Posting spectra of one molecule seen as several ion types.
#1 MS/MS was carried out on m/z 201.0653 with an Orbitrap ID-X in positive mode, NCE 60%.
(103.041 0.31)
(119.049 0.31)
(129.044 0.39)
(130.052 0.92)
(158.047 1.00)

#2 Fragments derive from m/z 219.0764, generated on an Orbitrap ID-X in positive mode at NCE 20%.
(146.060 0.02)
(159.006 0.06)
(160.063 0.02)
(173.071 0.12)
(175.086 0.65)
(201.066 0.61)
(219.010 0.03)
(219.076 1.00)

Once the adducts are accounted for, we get 218.0686 from 201.0653 as [M+H-H2O]+, 218.0691 from 219.0764 as [M+H]+.
Formula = C11H10N2O3
Fragments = from the [M+H]+ precursor, 201.066 C11H9N2O2+; 175.086 C10H11N2O+; 173.071 C10H9N2O+
Smiles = Cn1nc(CC(=O)O)c2ccccc2c1=O
